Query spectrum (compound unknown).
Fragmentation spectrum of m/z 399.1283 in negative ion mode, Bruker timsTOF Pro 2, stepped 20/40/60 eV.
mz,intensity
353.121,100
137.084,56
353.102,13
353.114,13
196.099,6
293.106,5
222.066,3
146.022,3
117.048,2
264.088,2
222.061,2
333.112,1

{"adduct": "[M+HCOO]-", "neutral_mass": "354.1304", "precursor_ion": "C17H18F3N4O4-", "fragments": "353.121 C16H16F3N4O2-; 222.066 C13H8N3O-", "neutral_losses": "CH2O2 (formic acid from the adduct) to 353.121", "formula": "C16H17F3N4O2", "rdbe": "9", "groups": "amide, pyridine, piperidine, imidazole, trifluoromethyl", "smiles": "CC(=O)NC1CCC(C(F)(F)F)N(C(=O)c2cn3ccccc3n2)C1"}
